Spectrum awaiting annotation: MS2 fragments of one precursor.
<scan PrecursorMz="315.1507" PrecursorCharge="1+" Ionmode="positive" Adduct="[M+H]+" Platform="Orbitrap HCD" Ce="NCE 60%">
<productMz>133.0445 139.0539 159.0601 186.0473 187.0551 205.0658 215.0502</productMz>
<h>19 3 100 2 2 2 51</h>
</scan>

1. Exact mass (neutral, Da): 314.1431
2. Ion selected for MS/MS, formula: C18H20FN2O2+
3. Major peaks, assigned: 215.0502 C13H8FO2+; 159.0601 C11H8F+
4. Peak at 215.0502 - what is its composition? C13H8FO2+
5. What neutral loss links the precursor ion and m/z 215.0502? C5H12N2
6. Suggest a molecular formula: C18H19FN2O2
7. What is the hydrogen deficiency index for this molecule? 10
8. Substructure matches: amide, secondary amine, benzene ring, aryl fluoride
9. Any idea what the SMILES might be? Fc1ccc(Oc2ccc(C(=O)N3CCCNCC3)cc2)cc1
